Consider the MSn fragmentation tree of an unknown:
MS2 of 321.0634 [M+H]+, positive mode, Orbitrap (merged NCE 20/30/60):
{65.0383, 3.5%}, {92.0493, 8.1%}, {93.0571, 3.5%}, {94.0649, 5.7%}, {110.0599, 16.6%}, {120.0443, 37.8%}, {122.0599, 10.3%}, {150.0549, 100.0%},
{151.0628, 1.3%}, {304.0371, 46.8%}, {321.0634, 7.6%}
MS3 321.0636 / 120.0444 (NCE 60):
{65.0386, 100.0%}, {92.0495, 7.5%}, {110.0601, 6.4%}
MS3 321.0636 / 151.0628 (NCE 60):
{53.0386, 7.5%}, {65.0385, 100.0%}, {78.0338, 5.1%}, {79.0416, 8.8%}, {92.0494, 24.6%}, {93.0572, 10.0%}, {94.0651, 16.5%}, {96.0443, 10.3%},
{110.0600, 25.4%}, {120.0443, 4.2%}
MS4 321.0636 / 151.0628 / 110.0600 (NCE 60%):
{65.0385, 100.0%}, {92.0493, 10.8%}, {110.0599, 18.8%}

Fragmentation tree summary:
C15H14ClN2O4+, minus C8H8ClNO3 gives C7H6NO+
Formula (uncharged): C15H13ClN2O4. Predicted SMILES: COC(=O)c1cccnc1COc1ccc(Cl)cc1C(N)=O.
